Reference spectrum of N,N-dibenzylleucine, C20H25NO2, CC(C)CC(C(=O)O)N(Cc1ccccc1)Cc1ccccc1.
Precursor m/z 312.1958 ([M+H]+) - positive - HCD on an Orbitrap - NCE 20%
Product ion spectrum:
{"mz": [88.039, 91.054, 174.128, 176.143, 181.101, 220.133, 266.190, 312.196], "intensity": [5, 100, 3, 11, 35, 17, 2, 49], "ion": ["", "C7H7+", "C12H16N+", "C12H18N+", "C14H13+", "C13H18NO2+", "C19H24N+", "C20H26NO2+"]}
